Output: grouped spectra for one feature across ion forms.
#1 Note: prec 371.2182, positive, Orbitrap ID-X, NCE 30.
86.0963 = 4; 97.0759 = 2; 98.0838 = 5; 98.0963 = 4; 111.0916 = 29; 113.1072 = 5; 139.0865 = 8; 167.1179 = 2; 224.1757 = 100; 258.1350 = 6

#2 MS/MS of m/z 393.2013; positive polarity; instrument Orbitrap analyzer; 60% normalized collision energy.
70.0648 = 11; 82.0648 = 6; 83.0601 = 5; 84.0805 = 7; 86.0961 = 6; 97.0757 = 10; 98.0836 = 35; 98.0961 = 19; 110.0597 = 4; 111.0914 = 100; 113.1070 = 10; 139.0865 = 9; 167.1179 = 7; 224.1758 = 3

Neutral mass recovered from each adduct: 370.2109 from 371.2182 as [M+H]+, 370.2121 from 393.2013 as [M+Na]+.
{"formula": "C19H26N6O2", "fragments": "from the [M+H]+ precursor, 258.1350 C13H16N5O+; 224.1757 C12H22N3O+; 139.0865 C7H11N2O+; 111.0916 C6H11N2+; 98.0838 C5H10N2+", "smiles": "O=C(CN1CCN(Cc2nc(-c3ccccn3)no2)CC1)N1CCCCC1"}
